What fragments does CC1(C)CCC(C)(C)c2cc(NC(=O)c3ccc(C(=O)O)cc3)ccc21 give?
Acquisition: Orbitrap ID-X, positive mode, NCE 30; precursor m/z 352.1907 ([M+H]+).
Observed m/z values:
peak_list:
- mz: 282.113
  rel: 100
- mz: 296.128
  rel: 67
- mz: 268.097
  rel: 57
- mz: 149.024
  rel: 55
- mz: 352.190
  rel: 40
- mz: 111.117
  rel: 30
- mz: 242.081
  rel: 26
- mz: 69.070
  rel: 25
- mz: 254.081
  rel: 9
- mz: 135.080
  rel: 5
- mz: 149.096
  rel: 4
- mz: 121.065
  rel: 3
- mz: 250.087
  rel: 2
- mz: 107.049
  rel: 2
- mz: 264.102
  rel: 2
